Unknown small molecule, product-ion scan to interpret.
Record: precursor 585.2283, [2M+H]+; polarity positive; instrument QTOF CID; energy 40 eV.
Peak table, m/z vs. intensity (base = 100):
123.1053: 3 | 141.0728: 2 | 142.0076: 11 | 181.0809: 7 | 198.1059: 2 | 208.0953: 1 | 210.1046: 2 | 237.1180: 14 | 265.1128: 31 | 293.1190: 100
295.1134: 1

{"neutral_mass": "292.1106", "precursor_ion": "C24H33N12O2S2+", "formula": "C12H16N6OS", "groups": "amide", "smiles": "C(c1nnc(NC(=O)c2c[nH]nn2)s1)C1CCCCC1", "name": "N-[5-(cyclohexylmethyl)-1,3,4-thiadiazol-2-yl]-1H-1,2,3-triazole-4-carboxamide"}
